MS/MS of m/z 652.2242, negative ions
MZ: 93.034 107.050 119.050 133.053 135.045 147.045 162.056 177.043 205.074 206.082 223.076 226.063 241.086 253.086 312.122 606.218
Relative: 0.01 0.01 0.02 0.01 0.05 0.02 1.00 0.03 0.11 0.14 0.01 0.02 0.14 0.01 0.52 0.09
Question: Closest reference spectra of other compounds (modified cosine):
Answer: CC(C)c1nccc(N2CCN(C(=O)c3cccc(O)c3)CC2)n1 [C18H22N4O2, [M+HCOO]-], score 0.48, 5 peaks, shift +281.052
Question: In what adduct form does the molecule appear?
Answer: [M+HCOO]-
Question: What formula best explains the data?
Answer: C29H37NO13
Question: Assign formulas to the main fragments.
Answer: 606.218 C29H36NO13-; 241.086 C15H13O3-; 206.082 C11H12NO3-; 205.074 C11H11NO3-; 162.056 C9H8NO2-; 135.045 C8H7O2-
Question: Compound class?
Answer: Benzylisoquinolines
Question: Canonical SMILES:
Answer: CC(=O)N1CCc2ccc(O)c(OC3OC(COC4OCC(O)(CO)C4O)C(O)C(O)C3O)c2C1Cc1ccc(O)cc1
Question: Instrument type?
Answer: Orbitrap ID-X
Question: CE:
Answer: merged NCE 15/20/60
